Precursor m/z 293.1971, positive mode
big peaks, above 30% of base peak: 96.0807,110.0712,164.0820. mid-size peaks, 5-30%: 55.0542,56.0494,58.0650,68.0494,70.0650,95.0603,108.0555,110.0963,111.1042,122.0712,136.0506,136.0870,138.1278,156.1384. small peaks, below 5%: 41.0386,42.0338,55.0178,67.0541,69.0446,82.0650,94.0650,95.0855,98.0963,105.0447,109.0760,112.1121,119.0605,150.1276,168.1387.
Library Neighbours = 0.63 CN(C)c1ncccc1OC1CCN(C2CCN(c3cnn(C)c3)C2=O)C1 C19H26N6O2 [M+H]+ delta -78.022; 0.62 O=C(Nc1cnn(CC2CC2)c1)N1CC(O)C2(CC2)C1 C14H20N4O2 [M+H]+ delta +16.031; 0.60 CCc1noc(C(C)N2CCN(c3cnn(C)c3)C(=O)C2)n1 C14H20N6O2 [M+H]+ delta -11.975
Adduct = [M+H]+
Formula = C15H24N4O2
Fragments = 164.0820 C8H10N3O+; 156.1384 C9H18NO+; 111.1042 C7H13N+; 110.0712 C5H8N3+; 108.0555 C5H6N3+; 96.0807 C6H10N+; 95.0603 C5H7N2+; 55.0542 C4H7+
Smiles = Cn1cc(N2CCC(N3CCC(O)C(C)(C)C3)C2=O)cn1
Instrument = Orbitrap ID-X
Collision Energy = NCE 60%
